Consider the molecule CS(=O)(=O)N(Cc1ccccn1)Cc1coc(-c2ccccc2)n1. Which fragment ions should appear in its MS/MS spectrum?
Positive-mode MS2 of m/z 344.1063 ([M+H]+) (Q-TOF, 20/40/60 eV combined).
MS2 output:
strong (>30%): 103.055 158.061 [C10H8NO+] 344.107 [C17H18N3O3S+]
medium (5-30%): 93.058 [C6H7N+] 130.066 [C9H8N+] 173.072 [C10H9N2O+] 264.114 [C16H14N3O+] 265.121 [C16H15N3O+]
